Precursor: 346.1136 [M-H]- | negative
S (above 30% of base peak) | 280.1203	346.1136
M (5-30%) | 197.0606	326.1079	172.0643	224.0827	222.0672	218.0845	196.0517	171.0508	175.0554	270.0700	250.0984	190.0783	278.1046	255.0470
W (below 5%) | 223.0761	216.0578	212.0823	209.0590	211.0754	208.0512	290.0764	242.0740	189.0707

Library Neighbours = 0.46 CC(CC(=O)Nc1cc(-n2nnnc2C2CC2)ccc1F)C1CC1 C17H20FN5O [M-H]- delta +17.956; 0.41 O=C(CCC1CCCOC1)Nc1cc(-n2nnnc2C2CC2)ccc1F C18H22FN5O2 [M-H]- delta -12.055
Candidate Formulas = C16H18FN5OS (-2.1 ppm), C11H21N7O2S2 (+3.1 ppm), C15H19F2NO6 (+8.2 ppm); 70 CHNOPSFCl formulas within 10 ppm
Formula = C16H18FN5OS
Precursor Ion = C16H17FN5OS-
Rdbe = 10
Smiles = CSC1(C(=O)Nc2cc(-n3nnnc3C3CC3)ccc2F)CCC1
Instrument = Bruker timsTOF Pro 2
Collision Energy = stepped 20/40/60 eV
Ccs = 180.7
